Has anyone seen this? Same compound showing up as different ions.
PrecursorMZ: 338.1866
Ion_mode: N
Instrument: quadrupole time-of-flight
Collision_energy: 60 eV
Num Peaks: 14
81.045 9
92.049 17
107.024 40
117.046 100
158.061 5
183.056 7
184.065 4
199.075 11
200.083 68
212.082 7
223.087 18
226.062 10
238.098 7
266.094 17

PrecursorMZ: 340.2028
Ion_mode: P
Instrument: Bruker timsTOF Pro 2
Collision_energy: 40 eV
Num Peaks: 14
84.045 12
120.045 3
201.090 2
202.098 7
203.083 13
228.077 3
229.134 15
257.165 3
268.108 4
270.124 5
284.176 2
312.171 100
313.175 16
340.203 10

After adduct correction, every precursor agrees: 339.1939 from 338.1866 as [M-H]-; 339.1955 from 340.2028 as [M+H]+.
1. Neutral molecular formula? C20H25N3O2
2. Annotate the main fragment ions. from the [M-H]- precursor, 266.094 C15H12N3O2-; 226.062 C12H8N3O2-; 200.083 C11H10N3O-; 107.024 C5H3N2O-; 92.049 C6H6N-
3. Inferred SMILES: Cc1cc(=O)[nH]c(-c2ccc(NC(=O)C3(CC(C)C)CCC3)cc2)n1
